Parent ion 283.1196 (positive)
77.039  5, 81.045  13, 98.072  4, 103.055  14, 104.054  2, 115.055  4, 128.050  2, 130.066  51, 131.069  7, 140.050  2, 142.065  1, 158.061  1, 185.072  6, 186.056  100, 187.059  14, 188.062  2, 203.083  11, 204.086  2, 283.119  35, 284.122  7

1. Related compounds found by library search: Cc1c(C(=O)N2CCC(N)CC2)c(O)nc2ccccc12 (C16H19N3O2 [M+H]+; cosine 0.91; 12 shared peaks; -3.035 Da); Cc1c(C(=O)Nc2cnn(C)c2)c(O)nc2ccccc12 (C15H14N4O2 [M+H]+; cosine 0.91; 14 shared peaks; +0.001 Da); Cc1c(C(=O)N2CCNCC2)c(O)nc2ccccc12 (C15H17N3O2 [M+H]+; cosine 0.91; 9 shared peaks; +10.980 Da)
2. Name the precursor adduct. [M+H]+
3. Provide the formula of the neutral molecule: C15H14N4O2
4. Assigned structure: Cc1c(C(=O)NCc2ncc[nH]2)c(O)nc2ccccc12
5. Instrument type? Bruker timsTOF Pro 2
6. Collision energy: stepped 20/40/60 eV
7. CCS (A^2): 162.7
